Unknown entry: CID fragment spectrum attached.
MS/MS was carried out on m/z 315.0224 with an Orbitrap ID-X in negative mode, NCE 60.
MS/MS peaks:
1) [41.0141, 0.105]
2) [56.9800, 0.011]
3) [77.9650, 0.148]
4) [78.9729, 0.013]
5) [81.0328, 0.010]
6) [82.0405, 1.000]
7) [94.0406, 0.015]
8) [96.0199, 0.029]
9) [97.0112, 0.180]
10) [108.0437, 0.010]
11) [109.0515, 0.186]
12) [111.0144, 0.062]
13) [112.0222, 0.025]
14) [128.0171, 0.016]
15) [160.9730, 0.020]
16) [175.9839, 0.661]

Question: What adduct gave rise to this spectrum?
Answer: [M-H]-
Question: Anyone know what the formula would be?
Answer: C10H12N4O4S2
Question: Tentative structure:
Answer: Cc1cc(S(=O)(=O)NCCc2ncn[nH]2)sc1C(=O)O
